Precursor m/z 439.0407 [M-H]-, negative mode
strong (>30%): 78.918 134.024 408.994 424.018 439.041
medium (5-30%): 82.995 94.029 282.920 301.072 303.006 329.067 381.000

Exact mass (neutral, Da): 440.0484. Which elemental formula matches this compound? C20H17BrN4O3. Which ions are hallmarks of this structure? 78.918 = bromide. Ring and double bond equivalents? 14. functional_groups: phenol, methoxy, aniline nitrogen, benzene ring, imidazole, aryl bromide. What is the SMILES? COc1ccc(Nc2c(-c3ccccc3O)nc3cnc(Br)cn23)cc1OC. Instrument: Orbitrap ID-X. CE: NCE 20/30/60 merged.
